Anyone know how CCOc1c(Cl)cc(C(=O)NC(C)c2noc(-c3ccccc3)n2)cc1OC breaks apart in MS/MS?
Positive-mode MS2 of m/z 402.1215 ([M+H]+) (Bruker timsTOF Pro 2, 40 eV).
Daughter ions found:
# over 30%
185.0010
# 5 to 30%
157.0058 213.0322
